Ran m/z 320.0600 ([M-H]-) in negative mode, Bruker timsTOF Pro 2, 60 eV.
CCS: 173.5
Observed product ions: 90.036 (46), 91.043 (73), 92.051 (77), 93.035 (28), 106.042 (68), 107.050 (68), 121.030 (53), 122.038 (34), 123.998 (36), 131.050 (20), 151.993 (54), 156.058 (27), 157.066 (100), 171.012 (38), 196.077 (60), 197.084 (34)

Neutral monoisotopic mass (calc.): 321.0671
Interpret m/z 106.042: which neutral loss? C8H8NO4S
Which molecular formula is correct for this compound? C15H15NO5S
double_bond_equivalents: 9
Detected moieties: carboxylic acid, methoxy, aniline nitrogen, sulfonamide, benzene ring
Which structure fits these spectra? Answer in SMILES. c1(S(=O)(=O)Nc2ccc(C(=O)O)cc2)ccc(OC)cc1C
